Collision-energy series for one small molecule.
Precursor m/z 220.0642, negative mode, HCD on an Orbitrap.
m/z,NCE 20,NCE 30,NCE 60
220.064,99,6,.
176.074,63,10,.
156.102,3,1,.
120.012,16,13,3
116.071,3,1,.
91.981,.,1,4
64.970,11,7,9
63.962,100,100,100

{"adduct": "[M-H]-", "formula": "C8H15NO4S", "smiles": "O=S1(=O)CCCN1C(C(=O)O)C(C)C"}
